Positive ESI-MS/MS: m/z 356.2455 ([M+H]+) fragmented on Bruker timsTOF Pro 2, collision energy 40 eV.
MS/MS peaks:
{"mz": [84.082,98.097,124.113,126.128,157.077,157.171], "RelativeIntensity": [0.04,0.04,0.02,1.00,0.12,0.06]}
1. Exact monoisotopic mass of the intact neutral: 355.2372
2. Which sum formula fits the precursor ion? C20H30N5O+
3. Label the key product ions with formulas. 157.171 C9H21N2+, 157.077 C10H9N2+, 126.128 C8H16N+
4. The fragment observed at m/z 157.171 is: C9H21N2+
5. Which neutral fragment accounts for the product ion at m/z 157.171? C11H9N3O
6. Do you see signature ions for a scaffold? 84.082 = tetrahydropyridinium (piperidine type)
7. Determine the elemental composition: C20H29N5O
8. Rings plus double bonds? 9
9. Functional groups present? tertiary amine, urea, benzene ring, piperidine, pyrazole
10. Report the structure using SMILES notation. CCCN1CCC(N(C)C(=O)NCc2ccc(-n3cccn3)cc2)CC1
11. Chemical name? 3-methyl-3-(1-propylpiperidin-4-yl)-1-{[4-(1H-pyrazol-1-yl)phenyl]methyl}urea
